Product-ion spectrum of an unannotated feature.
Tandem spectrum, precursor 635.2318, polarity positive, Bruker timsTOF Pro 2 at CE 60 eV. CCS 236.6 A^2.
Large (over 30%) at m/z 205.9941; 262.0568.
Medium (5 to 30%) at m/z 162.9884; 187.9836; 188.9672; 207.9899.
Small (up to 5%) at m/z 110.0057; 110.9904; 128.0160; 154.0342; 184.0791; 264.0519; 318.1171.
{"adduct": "[2M+H]+", "formula": "C14H23NO3S2", "smiles": "CCC(C)N(C(=O)c1cc(S(C)(=O)=O)cs1)C(C)CC"}
